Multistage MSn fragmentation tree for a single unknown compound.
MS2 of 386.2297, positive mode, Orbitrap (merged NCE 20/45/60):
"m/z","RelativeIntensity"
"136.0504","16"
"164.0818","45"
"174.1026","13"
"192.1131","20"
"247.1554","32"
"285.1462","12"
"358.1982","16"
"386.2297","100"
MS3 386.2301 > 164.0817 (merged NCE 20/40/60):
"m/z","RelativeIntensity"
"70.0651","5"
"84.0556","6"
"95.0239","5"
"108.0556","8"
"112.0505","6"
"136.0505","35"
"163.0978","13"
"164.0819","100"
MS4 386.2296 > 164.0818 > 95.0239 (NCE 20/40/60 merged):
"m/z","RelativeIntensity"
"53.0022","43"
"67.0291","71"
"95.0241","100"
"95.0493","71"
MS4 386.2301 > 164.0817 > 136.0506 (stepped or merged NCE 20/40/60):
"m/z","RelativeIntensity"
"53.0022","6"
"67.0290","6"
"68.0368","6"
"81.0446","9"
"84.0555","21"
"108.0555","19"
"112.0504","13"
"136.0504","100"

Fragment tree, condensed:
C19H28N7O2+ -(C11H18N4O)-> C8H10N3O+ -(C4H7N)-> C4H3N2O+
C19H28N7O2+ -(C11H18N4O)-> C8H10N3O+ -(C2H4)-> C6H6N3O+
{"adduct": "[M+H]+", "formula": "C19H27N7O2", "smiles": "CCOc1ccnc(NC2CCN(c3nc(C(=O)N(C)C)nc(C)c3C)C2)n1"}
